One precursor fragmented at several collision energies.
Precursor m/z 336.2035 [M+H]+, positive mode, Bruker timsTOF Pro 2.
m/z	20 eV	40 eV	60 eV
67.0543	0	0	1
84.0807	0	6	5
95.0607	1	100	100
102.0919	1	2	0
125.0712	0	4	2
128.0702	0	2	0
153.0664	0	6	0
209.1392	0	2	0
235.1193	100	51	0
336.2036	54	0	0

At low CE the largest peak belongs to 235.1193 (C11H15N4O2+); by high CE, 95.0607 (C5H7N2+) is largest.
{"fragments": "235.1193 C11H15N4O2+, 95.0607 C5H7N2+", "formula": "C16H25N5O3", "smiles": "Cn1ccnc1CN1CCCC(NC(=O)N2CCCC(O)C2)C1=O"}
